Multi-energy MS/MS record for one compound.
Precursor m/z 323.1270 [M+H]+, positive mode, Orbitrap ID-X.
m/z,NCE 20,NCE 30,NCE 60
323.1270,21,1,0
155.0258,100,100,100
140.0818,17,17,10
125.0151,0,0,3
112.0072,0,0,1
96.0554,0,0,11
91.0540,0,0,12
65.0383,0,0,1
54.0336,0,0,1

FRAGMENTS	155.0258 C8H8ClO+, 140.0818 C6H10N3O+, 96.0554 C4H6N3+, 91.0540 C7H7+
FORMULA	C15H19ClN4O2
SMILES	COc1ccc(CNCc2nnc3n2CCOCC3)c(Cl)c1
